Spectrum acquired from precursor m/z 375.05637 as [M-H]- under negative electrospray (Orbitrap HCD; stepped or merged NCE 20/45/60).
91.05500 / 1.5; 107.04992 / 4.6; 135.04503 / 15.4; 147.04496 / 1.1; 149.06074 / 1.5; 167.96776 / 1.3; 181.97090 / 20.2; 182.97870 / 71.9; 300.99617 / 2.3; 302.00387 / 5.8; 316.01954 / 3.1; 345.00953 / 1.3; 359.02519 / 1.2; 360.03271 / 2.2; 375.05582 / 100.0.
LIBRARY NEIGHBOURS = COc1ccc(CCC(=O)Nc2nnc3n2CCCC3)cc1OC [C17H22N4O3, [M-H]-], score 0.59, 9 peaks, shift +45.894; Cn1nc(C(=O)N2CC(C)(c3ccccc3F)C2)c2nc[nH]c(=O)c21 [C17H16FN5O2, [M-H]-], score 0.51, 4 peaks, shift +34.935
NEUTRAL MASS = 376.0648
FORMULA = C18H17ClN2O3S
FRAGMENTS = 182.97870 C7H4ClN2S-; 181.97090 C7H3ClN2S-; 135.04503 C8H7O2-
SMILES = COc1ccc(CCC(=O)Nc2nc3ccc(Cl)cc3s2)cc1OC
